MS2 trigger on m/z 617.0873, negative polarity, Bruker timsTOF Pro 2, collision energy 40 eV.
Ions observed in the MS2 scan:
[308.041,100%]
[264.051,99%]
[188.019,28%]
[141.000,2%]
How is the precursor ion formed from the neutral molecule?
[2M-H]-
Anyone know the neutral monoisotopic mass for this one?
309.0471
Which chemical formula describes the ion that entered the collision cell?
C28H23F2N2O8S2-
Suggest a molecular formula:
C14H12FNO4S
Double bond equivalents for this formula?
9
Can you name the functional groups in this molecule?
carboxylic acid, sulfonamide, benzene ring, aryl fluoride
Resolved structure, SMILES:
O=C(O)c1cccc(S(=O)(=O)NCc2ccccc2F)c1
